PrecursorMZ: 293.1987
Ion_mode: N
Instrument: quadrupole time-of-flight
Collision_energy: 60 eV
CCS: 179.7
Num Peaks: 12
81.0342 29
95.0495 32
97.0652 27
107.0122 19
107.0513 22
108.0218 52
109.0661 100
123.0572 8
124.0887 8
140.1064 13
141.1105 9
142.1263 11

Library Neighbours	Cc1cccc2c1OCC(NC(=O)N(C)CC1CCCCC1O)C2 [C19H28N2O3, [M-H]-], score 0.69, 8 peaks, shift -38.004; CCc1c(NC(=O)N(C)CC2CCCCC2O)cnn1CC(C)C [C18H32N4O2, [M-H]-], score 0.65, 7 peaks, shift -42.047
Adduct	[M-H]-
Neutral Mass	294.2056
Candidate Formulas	C8H26N10S (-1.0 ppm), C15H26N4O2 (+1.4 ppm), C12H27FN4O3 (-2.5 ppm), C13H31N2O3P (-4.3 ppm), C10H27ClN8 (+4.3 ppm); 9 CHNOPSFCl formulas within 10 ppm
Formula	C15H26N4O2
Smiles	CCCn1cc(NC(=O)N(C)CC2CCCCC2O)cn1
